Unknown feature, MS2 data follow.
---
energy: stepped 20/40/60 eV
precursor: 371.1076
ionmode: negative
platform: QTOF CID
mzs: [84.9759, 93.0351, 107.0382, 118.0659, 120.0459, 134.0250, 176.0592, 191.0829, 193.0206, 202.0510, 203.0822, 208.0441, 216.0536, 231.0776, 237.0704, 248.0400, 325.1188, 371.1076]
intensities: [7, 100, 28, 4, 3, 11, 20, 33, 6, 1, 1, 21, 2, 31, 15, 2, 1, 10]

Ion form [M-H]-; neutral M computed as 371.1076 + 1.0073 = 372.1149.
Within 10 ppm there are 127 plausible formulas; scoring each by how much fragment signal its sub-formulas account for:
C12H20N8O2S2 -0.5 ppm, 100%
C10H22FN6O4PS +1.0 ppm, 100%
C19H20N2O4S +1.3 ppm, 100%
C16H21FN2O5S -1.7 ppm, 98%
Coverage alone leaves C19H20N2O4S and C12H20N8O2S2 tied. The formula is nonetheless C19H20N2O4S (+1.3 ppm, RDBE 11).
Product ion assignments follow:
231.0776 C12H11N2O3-, loss of C7H8OS
208.0441 C10H10NO2S-, loss of C9H9NO2
191.0829 C10H11N2O2-, loss of C9H8O2S
107.0382 C6H5NO-, loss of C13H14NO3S
93.0351 C6H5O-, loss of C13H14N2O3S
Each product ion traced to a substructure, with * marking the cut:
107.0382 *Nc1ccc(O*)cc1
93.0351 *Oc1ccccc1
Solution: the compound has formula C19H20N2O4S and SMILES COc1ccc(NC(=O)C2CSCN2C(=O)COc2ccccc2)cc1.
